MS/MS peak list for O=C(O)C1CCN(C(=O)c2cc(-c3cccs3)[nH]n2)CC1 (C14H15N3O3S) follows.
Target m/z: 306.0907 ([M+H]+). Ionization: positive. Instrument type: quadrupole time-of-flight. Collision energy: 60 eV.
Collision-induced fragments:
68.9806 (3), 77.0400 (18, C6H5+), 84.0040 (6, C4H4S+), 84.0815 (4, C5H10N+), 94.9958 (11), 97.0115 (50), 105.0338 (3), 112.0759 (5, C6H10NO+), 121.0115 (74), 122.0073 (100), 149.0175 (4, C7H5N2S+), 177.0127 (39, C8H5N2OS+)
